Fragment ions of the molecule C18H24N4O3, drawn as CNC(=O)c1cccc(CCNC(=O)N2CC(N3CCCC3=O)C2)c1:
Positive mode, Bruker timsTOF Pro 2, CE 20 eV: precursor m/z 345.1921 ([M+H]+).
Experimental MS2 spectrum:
major (above 30% of base peak) | 345.1934 [C18H25N4O3+], 141.1028 [C7H13N2O+]
moderate (5-30%) | 314.1513 [C17H20N3O3+], 205.0984 [C11H13N2O2+], 167.0826 [C8H11N2O2+], 124.0764 [C7H10NO+]
minor (below 5%) | 327.1828 [C18H23N4O2+], 260.1421 [C14H18N3O2+], 229.0981 [C13H13N2O2+], 179.1189 [C10H15N2O+], 98.0605 [C5H8NO+]
CCS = 178.5
